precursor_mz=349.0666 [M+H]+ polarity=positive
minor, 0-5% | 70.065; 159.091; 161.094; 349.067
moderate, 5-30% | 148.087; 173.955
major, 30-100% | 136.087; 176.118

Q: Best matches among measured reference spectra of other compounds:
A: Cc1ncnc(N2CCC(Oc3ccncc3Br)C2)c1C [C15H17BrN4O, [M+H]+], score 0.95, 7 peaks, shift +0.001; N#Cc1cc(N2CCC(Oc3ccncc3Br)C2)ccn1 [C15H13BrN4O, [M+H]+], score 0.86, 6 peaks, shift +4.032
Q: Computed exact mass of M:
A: 348.0586
Q: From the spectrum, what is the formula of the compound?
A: C15H17BrN4O
Q: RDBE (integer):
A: 9
Q: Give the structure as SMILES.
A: CCc1cnc(N2CCC(Oc3ccncc3Br)C2)nc1
Q: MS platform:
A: Orbitrap ID-X
Q: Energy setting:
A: NCE 45
